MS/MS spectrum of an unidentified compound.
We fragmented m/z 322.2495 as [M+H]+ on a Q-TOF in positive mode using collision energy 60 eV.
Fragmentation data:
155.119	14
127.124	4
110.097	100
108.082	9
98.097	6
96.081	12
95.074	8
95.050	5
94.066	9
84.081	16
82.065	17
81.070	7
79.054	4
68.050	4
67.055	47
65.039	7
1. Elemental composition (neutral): C18H31N3O2
2. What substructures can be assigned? amide; tertiary amine; piperidine
3. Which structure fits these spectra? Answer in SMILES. CC(C)(C)NC(=O)CN1CCC(CNC(=O)C2CC=CC2)CC1
